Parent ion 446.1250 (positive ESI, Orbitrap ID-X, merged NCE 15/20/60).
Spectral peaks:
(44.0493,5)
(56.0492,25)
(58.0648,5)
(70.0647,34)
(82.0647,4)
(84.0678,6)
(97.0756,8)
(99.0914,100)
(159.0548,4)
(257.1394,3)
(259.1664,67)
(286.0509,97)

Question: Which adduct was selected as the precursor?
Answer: [M+H]+
Question: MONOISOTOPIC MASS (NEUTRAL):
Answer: 445.1185
Question: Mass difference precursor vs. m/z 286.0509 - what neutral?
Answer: C8H8N4
Question: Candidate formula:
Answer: C20H21Cl2N7O
Question: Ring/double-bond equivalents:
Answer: 13
Question: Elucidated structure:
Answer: Cc1ccc(-n2nnnc2CN2CCN(C(=O)Nc3ccc(Cl)c(Cl)c3)CC2)cc1
